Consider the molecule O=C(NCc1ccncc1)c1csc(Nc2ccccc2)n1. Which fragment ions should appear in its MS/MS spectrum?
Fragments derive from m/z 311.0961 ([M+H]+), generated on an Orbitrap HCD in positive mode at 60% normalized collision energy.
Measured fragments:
ProductMz	int [%]	assignment
107.0599	13.2	C6H7N2+
108.0677	100.0	C6H8N2+
131.0599	6.1
150.0242	6.0
175.0321	16.5	C9H7N2S+
177.0477	5.9	C9H9N2S+
190.0430	6.2	C9H8N3S+
